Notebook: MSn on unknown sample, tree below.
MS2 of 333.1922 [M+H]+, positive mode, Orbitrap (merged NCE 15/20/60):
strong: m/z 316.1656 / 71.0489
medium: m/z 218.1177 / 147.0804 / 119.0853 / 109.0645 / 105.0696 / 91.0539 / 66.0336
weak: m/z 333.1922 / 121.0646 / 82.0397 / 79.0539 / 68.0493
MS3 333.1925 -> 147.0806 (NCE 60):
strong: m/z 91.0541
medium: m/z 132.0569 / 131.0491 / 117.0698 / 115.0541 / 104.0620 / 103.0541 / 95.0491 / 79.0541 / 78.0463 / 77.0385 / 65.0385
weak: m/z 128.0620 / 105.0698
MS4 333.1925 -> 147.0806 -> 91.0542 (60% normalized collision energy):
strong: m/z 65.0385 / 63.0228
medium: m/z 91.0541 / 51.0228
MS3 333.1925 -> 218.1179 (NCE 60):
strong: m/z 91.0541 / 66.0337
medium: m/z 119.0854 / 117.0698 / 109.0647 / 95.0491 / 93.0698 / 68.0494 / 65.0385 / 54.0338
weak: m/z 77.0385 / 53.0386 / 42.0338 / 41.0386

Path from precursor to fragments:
C17H25N4O3+ -(C7H14N4O2)-> C10H11O+ -(C3H4O)-> C7H7+
{"formula": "C17H24N4O3", "smiles": "Cc1ccccc1OCC(O)Cn1cc(C(N)C2CCCO2)nn1"}
